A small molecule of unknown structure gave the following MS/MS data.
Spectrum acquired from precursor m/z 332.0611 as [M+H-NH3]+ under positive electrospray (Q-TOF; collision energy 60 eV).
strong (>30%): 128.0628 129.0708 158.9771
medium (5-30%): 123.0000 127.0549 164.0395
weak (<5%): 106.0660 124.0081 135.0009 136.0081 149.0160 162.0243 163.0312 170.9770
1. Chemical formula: C18H18Cl2N2O
2. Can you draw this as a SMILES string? NCc1ccc(NC(=O)C2(c3c(Cl)cccc3Cl)CCC2)cc1
3. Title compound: N-[4-(aminomethyl)phenyl]-1-(2,6-dichlorophenyl)cyclobutane-1-carboxamide
